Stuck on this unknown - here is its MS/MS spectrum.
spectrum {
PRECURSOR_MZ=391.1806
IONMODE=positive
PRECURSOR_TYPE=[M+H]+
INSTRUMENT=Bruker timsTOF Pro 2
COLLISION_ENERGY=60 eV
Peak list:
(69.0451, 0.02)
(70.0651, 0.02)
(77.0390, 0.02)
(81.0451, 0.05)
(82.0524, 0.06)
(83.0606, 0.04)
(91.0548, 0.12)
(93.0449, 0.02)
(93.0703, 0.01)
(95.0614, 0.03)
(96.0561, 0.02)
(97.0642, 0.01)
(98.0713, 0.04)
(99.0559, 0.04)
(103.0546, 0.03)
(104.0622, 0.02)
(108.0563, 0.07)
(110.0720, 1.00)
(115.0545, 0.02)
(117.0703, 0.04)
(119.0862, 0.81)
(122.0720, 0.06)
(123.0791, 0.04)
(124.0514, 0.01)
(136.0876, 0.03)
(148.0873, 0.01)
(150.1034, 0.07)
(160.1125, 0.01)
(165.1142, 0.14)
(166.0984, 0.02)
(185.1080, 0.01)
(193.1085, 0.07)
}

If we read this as [M+H]+, the neutral should be 391.1806 - 1.0073 = 390.1733 Da.
A 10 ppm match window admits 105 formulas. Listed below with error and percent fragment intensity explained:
C12H26N10OS2 +0.2 ppm, 100%
C19H24ClFN6 -0.5 ppm, 100%
C17H20F2N8O +1.3 ppm, 100%
C19H26N4O3S +2.0 ppm, 100%
Coverage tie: C19H26N4O3S and C12H26N10OS2. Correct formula C19H26N4O3S, mass error +2.0 ppm, RDBE 9.
Main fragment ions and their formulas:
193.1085 C9H13N4O+, loss of C10H14O2S
165.1142 C8H13N4+, loss of C11H14O3S
150.1034 C8H12N3+, loss of C11H15NO3S
119.0862 C9H11+, loss of C10H16N4O3S
110.0720 C5H8N3+, loss of C14H19NO3S
108.0563 C5H6N3+, loss of C14H21NO3S
91.0548 C7H7+, loss of C12H20N4O3S; benzyl/tropylium
We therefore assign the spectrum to Cc1cc(C)cc(CN(C2CCCN(c3ccnn3C)C2=O)S(C)(=O)=O)c1, a compound of formula C19H26N4O3S.
